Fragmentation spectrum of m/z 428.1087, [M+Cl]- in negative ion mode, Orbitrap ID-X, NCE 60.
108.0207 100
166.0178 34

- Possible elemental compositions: C18H24ClN5OS (+0.7 ppm), C24H16FN5 (+0.8 ppm), C23H23NO3S (-1.4 ppm), C16H29ClN3O2PS (-3.5 ppm), C20H24FNO4S (-4.3 ppm); 60 CHNOPSFCl formulas within 5 ppm
- Give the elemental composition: C23H23NO3S
- Suggested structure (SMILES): COc1ccc2c(c1)CCCC2(O)CNC(=O)c1ccc(-c2ccsc2)cc1
